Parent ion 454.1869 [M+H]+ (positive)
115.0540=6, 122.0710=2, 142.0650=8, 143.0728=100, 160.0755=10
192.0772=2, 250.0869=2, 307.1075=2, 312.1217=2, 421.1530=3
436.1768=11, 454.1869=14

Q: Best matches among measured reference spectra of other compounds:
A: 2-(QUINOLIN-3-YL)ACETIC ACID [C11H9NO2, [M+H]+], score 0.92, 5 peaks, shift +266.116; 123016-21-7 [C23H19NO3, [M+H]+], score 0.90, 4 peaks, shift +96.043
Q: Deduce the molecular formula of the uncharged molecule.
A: C26H23N5O3
Q: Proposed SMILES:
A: COc1ccc(NC(=O)c2cc(C)nc3cc(C)nn23)cc1OCc1ccc2ccccc2n1
Q: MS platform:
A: Orbitrap ID-X
Q: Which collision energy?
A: stepped or merged NCE 20/30/60
